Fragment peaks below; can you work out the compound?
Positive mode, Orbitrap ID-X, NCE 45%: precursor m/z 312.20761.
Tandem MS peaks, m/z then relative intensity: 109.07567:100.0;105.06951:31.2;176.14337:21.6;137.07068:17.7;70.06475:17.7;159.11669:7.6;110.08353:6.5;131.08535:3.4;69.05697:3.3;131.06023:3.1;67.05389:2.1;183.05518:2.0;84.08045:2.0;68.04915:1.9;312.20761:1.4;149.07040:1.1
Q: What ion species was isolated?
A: [M+H]+
Q: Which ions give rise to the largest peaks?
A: 176.14337 C12H18N+; 159.11669 C12H15+; 137.07068 C7H9N2O+; 131.08535 C10H11+; 110.08353 C6H10N2+; 109.07567 C6H9N2+; 105.06951 C8H9+; 70.06475 C4H8N+
Q: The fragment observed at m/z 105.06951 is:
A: C8H9+
Q: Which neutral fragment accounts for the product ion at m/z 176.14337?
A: C7H8N2O
Q: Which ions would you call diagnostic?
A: 70.06475 = pyrrolinium (proline/pyrrolidine immonium)
Q: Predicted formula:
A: C19H25N3O
Q: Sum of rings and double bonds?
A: 9
Q: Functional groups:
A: amide, benzene ring, pyrrolidine, pyrazole
Q: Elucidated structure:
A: Cc1ccccc1CC1CCCN1C(=O)Cc1c(C)n[nH]c1C
